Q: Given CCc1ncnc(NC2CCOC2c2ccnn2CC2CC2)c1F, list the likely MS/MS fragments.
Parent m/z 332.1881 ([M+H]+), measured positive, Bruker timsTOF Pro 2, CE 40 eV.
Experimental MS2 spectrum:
81.0454/26
92.0498/22
95.0243/50
109.0764/36
119.0607/100
121.0765/24
137.0715/34
142.0781/76
149.0717/21
154.0779/22
180.0936/27
191.1183/39
192.0940/29
245.1086/33
258.1154/21
260.1309/91
CCS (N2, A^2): 178.6
